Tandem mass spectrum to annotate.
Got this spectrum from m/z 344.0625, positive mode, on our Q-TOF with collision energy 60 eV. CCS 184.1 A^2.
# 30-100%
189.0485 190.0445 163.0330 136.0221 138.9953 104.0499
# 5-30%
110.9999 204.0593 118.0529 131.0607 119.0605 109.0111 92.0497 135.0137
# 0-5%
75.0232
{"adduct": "[M+H]+", "neutral_mass": "343.0546", "formula": "C17H14ClN3OS", "rdbe": "12", "name": "2-chloro-N-{1-[4-(pyridin-3-yl)-1,3-thiazol-2-yl]ethyl}benzamide", "smiles": "CC(NC(=O)c1ccccc1Cl)c1nc(-c2cccnc2)cs1"}
